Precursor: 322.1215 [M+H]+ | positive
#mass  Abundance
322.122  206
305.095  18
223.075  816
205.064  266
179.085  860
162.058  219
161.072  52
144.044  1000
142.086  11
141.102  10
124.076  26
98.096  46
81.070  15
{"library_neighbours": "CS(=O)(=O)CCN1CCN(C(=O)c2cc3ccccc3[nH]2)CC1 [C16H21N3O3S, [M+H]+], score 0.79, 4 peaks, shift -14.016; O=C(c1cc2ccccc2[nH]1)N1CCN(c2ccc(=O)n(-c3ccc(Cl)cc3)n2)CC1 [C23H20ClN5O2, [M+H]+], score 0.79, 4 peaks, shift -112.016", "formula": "C15H19N3O3S", "precursor_ion": "C15H20N3O3S+", "fragments": "205.064 C7H13N2O3S+; 179.085 C6H15N2O2S+; 162.058 C6H12NO2S+; 144.044 C9H6NO+; 98.096 C6H12N+", "smiles": "NS(=O)(=O)CC1CCCN(C(=O)c2cc3ccccc3[nH]2)C1", "instrument": "Orbitrap ID-X", "collision_energy": "NCE 20%"}
